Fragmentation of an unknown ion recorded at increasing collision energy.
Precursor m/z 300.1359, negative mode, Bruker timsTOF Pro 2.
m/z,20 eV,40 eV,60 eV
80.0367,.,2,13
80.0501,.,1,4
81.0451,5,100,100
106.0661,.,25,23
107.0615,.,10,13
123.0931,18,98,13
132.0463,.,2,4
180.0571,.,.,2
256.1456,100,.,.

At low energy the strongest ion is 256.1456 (C15H18N3O-), but at high energy 81.0451 (C4H5N2-) outgrows it.
adduct	[M-H]-
formula	C16H19N3O3
smiles	Cc1c(C(=O)Nc2ccccc2CC(=O)O)cnn1C(C)C
